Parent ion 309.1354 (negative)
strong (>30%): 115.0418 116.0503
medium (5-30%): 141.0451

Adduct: [M-H]-
Formula: C17H18N4O2
Fragments: 141.0451 C9H5N2-, 116.0503 C8H6N-, 115.0418 C8H5N-
Smiles: c12ccc(C(=O)Nc3cnn(CC4CCCO4)c3)cc1cc[nH]2
Name: N-{1-[(oxolan-2-yl)methyl]-1H-pyrazol-4-yl}-1H-indole-5-carboxamide
Instrument: Bruker timsTOF Pro 2
Collision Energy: 60 eV
Ccs: 208.7
